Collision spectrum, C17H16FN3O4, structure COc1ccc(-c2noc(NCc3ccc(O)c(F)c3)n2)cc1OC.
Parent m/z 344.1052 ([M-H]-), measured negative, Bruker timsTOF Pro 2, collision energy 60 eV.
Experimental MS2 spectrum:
(91.0187,5)
(105.0213,19)
(105.0341,10)
(118.0291,8)
(119.0248,100)
(132.0298,4)
(133.0157,26)
(133.0406,4)
(136.0209,8)
(138.0343,4)
(145.0416,7)
(147.0196,25)
CCS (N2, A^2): 287.9
